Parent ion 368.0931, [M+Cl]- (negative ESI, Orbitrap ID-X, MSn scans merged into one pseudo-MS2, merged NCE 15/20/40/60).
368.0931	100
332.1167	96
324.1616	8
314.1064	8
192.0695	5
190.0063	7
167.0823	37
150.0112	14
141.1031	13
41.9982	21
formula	C17H20ClN3O2
smiles	NC(=O)C1(NC(=O)Cn2ccc3ccc(Cl)cc32)CCCCC1
